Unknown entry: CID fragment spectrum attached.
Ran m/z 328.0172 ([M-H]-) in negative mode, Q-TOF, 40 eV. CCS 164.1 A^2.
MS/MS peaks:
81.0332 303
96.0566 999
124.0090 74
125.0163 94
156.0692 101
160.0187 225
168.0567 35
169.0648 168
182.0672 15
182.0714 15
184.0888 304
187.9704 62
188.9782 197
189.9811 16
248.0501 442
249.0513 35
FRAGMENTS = 248.0501 C11H10N3O2S-, 188.9782 C7H6ClO2S-, 160.0187 C4H6N3O2S-, 125.0163 C7H6Cl-, 96.0566 C4H6N3-
FORMULA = C12H12ClN3O4S
GROUPS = carboxylic acid; aniline nitrogen; sulfonamide; benzene ring; pyrazole; aryl chloride
SMILES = Cc1c(Cl)cc(S(=O)(=O)Nc2ccn(C)n2)cc1C(=O)O
